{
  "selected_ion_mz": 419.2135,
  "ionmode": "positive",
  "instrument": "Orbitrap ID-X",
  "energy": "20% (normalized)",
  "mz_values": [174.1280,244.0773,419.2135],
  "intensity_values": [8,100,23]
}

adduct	[M+H]+
candidate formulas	C26H27FN2O2 (+1.4 ppm), C19H37Cl2FO4 (+2.2 ppm), C24H32FO3P (-2.6 ppm), C17H33ClF2N2O5 (+3.9 ppm), C16H35ClN2O8 (-4.7 ppm); 57 CHNOPSFCl formulas within 5 ppm
formula	C26H27FN2O2
fragments	244.0773 C14H11FNO2+, 174.1280 C12H16N+
groups	amide; tertiary amine; benzene ring; pyrrolidine; aryl fluoride
name	Aticaprant
smiles	Cc1cc(C)cc(C2CCCN2Cc2ccc(Oc3ccc(C(N)=O)cc3F)cc2)c1
